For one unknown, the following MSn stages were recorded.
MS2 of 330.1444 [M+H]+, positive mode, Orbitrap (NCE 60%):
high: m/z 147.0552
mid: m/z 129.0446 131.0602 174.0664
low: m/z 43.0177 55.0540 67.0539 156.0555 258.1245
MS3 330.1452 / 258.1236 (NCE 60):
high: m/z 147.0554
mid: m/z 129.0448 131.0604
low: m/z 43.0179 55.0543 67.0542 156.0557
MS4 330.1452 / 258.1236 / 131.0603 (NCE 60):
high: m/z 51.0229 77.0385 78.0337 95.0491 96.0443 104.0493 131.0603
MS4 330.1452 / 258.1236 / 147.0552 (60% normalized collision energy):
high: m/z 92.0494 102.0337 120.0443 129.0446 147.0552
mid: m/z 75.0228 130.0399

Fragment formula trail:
C17H20N3O4+, minus C3H4O2 gives C14H16N3O2+, minus C6H9NO2 gives C8H7N2+
Formula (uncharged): C17H19N3O4
Propose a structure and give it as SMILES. n1cccc2ccnc(C(=O)N(CCC(=O)O)C3CCOCC3)c12
